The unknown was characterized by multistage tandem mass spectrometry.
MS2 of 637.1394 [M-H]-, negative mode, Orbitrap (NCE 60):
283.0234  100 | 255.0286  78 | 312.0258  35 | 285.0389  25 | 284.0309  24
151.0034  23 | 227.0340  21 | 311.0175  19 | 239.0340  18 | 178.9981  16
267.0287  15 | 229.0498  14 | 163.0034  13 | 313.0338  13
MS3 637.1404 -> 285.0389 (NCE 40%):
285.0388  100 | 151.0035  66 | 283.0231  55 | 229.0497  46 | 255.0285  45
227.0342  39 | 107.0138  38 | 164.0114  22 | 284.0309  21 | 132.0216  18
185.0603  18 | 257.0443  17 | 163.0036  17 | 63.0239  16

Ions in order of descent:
C28H29O17- -(C13H20O11)-> C15H9O6-
What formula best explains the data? C28H30O17
Tentative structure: O=c1c(OC2OC(CO)C(O)C(O)C2OC2OC(CO)C(O)C(O)C2O)c(-c2ccc(O)cc2)oc2cc3c(c(O)c12)OCO3
